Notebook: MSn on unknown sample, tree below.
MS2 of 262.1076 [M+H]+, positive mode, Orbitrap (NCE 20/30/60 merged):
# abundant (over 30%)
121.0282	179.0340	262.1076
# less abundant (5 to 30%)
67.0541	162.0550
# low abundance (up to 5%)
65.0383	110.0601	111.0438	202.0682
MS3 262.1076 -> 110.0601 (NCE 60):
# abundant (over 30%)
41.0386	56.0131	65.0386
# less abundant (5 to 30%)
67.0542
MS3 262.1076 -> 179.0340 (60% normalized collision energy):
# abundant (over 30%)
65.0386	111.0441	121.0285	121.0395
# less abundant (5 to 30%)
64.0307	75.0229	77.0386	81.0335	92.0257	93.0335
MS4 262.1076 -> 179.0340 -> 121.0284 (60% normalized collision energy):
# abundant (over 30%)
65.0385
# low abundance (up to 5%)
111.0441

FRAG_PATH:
C14H16NO4+ -(C8H8O3)-> C6H8NO+
C14H16NO4+ -(C5H9N)-> C9H7O4+ -(C2H2O2)-> C7H5O2+
Formula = C14H15NO4
Smiles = c1(C(=O)N2CC=CCC2)ccc(OCC(=O)O)cc1
